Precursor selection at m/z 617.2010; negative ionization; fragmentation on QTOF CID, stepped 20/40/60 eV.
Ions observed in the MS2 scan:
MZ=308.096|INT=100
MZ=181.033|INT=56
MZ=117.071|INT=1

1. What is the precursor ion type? [2M-H]-
2. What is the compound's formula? C15H19NO4S
3. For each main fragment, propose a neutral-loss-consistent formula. 308.096 C15H18NO4S-; 181.033 C9H9O2S-
4. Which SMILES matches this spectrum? CC1CCN(S(=O)(=O)c2ccc3c(c2)CCC3)C1C(=O)O
5. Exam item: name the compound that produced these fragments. 1-(2,3-dihydro-1H-indene-5-sulfonyl)-3-methylpyrrolidine-2-carboxylic acid
